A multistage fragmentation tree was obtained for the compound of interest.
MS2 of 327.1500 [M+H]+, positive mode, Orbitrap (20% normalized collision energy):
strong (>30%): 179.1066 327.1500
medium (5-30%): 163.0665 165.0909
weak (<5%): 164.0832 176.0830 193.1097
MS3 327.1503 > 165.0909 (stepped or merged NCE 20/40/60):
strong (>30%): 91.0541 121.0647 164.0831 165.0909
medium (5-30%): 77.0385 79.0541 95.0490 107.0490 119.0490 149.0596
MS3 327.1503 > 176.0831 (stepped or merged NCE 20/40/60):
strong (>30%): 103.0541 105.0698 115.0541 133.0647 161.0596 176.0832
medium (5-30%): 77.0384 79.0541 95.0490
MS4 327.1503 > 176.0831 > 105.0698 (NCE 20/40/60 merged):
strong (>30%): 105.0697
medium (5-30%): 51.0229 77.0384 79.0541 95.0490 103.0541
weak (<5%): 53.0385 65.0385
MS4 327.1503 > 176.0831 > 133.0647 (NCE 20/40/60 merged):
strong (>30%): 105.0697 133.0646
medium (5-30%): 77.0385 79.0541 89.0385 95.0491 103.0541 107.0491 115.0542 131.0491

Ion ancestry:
C19H20FN2O2+ -(C9H7FN2)-> C10H13O2+
C19H20FN2O2+ -(C8H8FN2)-> C11H12O2+ -(C3H3O2)-> C8H9+
C19H20FN2O2+ -(C8H8FN2)-> C11H12O2+ -(C2H3O)-> C9H9O+
Question: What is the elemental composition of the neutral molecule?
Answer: C19H19FN2O2
Question: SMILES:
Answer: COc1cc2c(cc1OC)CN(Cc1ccc(C#N)cc1F)CC2
